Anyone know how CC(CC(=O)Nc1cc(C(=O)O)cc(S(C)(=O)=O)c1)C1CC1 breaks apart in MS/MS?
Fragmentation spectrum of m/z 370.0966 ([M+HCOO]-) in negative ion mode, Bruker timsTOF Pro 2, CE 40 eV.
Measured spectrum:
63.965 (9%) / 78.987 (100%) = CH3O2S- / 148.039 (7%) = C8H6NO2- / 170.026 (8%) / 170.029 (10%) = C7H8NO2S-
200.106 (45%) / 217.107 (9%) / 217.110 (37%) / 217.114 (15%) / 217.122 (12%)
265.076 (13%) / 280.100 (29%) = C14H18NO3S- / 280.114 (13%)
